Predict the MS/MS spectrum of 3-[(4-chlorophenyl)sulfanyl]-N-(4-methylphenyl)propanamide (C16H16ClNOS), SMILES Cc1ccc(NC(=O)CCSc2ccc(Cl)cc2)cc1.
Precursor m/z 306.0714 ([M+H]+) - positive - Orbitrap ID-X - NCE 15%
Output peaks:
{108.0805 ... 100 "C7H10N+", 156.9871 ... 5 "C7H6ClS+", 162.0912 ... 11 "C10H12NO+", 171.0029 ... 36 "C8H8ClS+", 198.9980 ... 32 "C9H8ClOS+", 306.0701 ... 13 "C16H17ClNOS+"}
